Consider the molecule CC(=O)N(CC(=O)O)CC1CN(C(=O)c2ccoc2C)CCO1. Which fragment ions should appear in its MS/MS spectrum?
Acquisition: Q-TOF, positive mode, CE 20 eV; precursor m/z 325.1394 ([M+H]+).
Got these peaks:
325.140 56 C15H21N2O6+
307.129 8 C15H19N2O5+
283.130 100 C13H19N2O5+
243.098 4 C10H15N2O5+
237.125 5 C12H17N2O3+
208.097 10 C11H14NO3+
201.086 3 C8H13N2O4+
199.108 19 C9H15N2O3+
171.113 17 C8H15N2O2+
152.072 2 C8H10NO2+
114.056 2 C5H8NO2+
109.030 37 C6H5O2+
98.062 2 C5H8NO+
CCS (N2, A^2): 240.8
